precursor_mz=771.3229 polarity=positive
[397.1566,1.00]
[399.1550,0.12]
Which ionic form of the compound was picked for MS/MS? [2M+Na]+. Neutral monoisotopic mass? 374.1664. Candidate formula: C20H26N2O3S. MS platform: Bruker timsTOF Pro 2. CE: 20 eV. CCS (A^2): 271.6.
